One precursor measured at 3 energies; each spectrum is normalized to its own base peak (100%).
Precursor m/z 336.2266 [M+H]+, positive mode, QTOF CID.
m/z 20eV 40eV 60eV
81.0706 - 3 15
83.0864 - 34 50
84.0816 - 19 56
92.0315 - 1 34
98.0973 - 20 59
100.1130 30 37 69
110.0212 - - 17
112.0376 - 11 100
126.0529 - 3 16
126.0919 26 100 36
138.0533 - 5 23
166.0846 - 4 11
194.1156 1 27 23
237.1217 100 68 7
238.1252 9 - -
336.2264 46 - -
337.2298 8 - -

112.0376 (C3H5F3N+) becomes the base peak at high energy, while 237.1217 (C10H16F3N2O+) holds that role at low energy.
{"fragments": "237.1217 C10H16F3N2O+, 194.1156 C9H15F3N+, 166.0846 C7H11F3N+, 138.0533 C5H7F3N+, 126.0919 C7H12NO+, 126.0529 C4H7F3N+, 112.0376 C3H5F3N+, 110.0212 C3H3F3N+", "formula": "C16H28F3N3O", "smiles": "CC1CCCN(C(=O)NCCC2CCN(CC(F)(F)F)CC2)C1"}
